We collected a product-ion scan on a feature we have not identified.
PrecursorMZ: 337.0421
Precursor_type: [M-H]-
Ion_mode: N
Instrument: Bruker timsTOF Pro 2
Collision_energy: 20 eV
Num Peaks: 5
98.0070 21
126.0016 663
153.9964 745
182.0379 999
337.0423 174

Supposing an [M-H]- ion, M works out to 337.0421 + 1.0073 = 338.0494 Da.
Mass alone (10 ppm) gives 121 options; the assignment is C15H15ClN2O3S, error +0.5 ppm, RDBE 9.
Main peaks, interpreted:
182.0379 C9H9ClNO-, loss of C6H5NO2S
153.9964 C6H4NO2S-, loss of C9H10ClNO
126.0016 C5H4NOS-, loss of C10H10ClNO2
Parts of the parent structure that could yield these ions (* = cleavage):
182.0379 *N1CC(C)Oc2c(Cl)cccc21
153.9964 *C(=O)Cn1c(C)csc1=O
126.0016 *Cn1c(C)csc1=O
The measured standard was 3-[2-(8-chloro-2-methyl-3,4-dihydro-2H-1,4-benzoxazin-4-yl)-2-oxoethyl]-4-methyl-2,3-dihydro-1,3-thiazol-2-one (C15H15ClN2O3S), SMILES Cc1csc(=O)n1CC(=O)N1CC(C)Oc2c(Cl)cccc21.
